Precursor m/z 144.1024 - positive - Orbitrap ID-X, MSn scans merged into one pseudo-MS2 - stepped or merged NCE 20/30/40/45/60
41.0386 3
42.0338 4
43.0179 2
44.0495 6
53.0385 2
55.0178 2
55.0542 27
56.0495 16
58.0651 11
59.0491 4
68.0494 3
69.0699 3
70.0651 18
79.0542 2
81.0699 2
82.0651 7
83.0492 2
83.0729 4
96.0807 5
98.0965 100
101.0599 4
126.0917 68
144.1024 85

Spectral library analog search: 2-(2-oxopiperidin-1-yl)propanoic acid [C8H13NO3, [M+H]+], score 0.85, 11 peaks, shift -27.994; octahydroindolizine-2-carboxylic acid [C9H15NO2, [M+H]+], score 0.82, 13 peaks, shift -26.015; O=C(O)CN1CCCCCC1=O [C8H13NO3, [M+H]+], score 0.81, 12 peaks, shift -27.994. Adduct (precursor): [M+H]+. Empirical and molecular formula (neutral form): C7H13NO2. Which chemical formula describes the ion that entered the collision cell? C7H14NO2+. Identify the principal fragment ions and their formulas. 126.0917 C7H12NO+; 98.0965 C6H12N+; 82.0651 C5H8N+; 70.0651 C4H8N+; 58.0651 C3H8N+; 56.0495 C3H6N+; 55.0542 C4H7+; 44.0495 C2H6N+. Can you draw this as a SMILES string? CC1NCCCC1C(=O)O.
